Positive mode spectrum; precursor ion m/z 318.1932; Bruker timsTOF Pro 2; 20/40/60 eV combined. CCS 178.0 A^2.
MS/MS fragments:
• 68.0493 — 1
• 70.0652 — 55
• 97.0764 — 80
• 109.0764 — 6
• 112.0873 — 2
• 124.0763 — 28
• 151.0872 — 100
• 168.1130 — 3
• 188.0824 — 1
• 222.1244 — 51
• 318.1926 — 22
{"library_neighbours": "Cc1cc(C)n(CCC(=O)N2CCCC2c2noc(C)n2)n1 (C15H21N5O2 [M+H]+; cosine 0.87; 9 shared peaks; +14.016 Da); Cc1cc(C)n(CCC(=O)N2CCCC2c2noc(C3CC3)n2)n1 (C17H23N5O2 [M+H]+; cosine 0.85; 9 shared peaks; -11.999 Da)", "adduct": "[M+H]+", "neutral_mass": "317.1852", "formula": "C16H23N5O2", "fragments": "222.1244 C11H16N3O2+; 151.0872 C8H11N2O+; 124.0763 C7H10NO+; 97.0764 C5H9N2+; 70.0652 C4H8N+", "diagnostic_ions": "70.0652 = pyrrolinium (proline/pyrrolidine immonium)", "smiles": "CCc1nc(C2CCCN2C(=O)CCn2nc(C)cc2C)no1"}
